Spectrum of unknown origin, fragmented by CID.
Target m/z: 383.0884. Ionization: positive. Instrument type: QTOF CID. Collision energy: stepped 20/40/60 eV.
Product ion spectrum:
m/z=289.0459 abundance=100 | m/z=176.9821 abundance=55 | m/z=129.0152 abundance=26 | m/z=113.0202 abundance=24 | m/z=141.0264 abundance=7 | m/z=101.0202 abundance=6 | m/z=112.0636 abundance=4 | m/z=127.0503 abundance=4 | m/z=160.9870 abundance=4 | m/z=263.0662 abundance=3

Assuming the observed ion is [M+H]+, M is 383.0884 - 1.0073 = 382.0811 Da.
Of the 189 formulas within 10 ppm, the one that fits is C17H16F2N2O4S (+3.2 ppm, RDBE 10).
Fragment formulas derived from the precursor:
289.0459 C11H11F2N2O3S+, loss of C6H6O
176.9821 C6H3F2O2S+, loss of C11H14N2O2
127.0503 C5H7N2O2+, loss of C12H10F2O2S
113.0202 C6H3F2+, loss of C11H14N2O4S
112.0636 C5H8N2O+, loss of C12H9F2O3S
Substructure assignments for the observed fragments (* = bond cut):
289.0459 *C(=O)N1CCN(S(=O)(=O)c2ccc(F)cc2F)CC1
176.9821 *S(=O)(=O)c1ccc(F)cc1F
127.0503 *OC(=O)N1CCN(*)CC1
113.0202 *c1ccc(F)cc1F
Structure: O=C(Oc1ccccc1)N1CCN(S(=O)(=O)c2ccc(F)cc2F)CC1 (C17H16F2N2O4S).
